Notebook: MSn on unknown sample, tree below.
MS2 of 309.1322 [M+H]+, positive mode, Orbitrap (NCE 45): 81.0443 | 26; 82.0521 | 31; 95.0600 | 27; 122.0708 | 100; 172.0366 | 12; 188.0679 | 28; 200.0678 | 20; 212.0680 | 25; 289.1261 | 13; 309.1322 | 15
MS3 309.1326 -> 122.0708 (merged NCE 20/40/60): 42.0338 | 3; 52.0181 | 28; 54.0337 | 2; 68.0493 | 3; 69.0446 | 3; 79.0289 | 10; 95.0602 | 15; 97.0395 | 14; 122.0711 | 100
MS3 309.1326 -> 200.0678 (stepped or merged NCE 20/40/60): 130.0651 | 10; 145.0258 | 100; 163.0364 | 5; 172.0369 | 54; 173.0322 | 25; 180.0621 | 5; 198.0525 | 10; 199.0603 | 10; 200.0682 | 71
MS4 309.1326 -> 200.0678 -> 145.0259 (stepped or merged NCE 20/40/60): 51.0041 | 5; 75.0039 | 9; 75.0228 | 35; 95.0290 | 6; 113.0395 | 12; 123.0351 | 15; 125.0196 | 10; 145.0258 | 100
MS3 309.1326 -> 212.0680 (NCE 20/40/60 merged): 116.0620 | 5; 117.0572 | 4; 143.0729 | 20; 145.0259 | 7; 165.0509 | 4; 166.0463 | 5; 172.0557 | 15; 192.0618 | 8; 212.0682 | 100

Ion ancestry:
C15H16F3N4+ -(C9H8F3N)-> C6H8N3+
C15H16F3N4+ -(C5H7N3)-> C10H9F3N+ -(C3H5N)-> C7H4F3+
C15H16F3N4+ -(C4H7N3)-> C11H9F3N+
Elemental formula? C15H15F3N4. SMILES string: FC(F)(F)c1cccc(N2CCN(c3cnccn3)CC2)c1.
